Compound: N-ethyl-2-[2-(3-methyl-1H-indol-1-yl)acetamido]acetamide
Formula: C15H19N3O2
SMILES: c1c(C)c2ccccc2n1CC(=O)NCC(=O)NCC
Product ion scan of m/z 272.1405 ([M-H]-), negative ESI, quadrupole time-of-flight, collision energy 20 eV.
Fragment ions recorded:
dominant (above 30% of base peak): 127.0517, 130.0665, 272.1410. intermediate (5-30%): 99.0572, 101.0726, 170.0604. minor (below 5%): 201.1031.
